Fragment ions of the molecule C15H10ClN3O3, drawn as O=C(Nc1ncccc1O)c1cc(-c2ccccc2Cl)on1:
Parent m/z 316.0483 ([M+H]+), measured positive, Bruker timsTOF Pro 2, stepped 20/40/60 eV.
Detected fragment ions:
94.029 49 C5H4NO+
111.000 8 C6H4Cl+
137.035 100 C6H5N2O2+
138.995 21
206.001 17 C10H5ClNO2+
298.038 7 C15H9ClN3O2+
316.049 77 C15H11ClN3O3+
Collision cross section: 173.0
